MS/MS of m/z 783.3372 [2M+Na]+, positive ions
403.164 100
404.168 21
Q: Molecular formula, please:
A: C22H24N2O4
Q: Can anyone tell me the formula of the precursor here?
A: C44H48N4NaO8+
Q: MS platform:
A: Bruker timsTOF Pro 2
Q: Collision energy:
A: 20/40/60 eV combined
Q: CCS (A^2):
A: 273.8
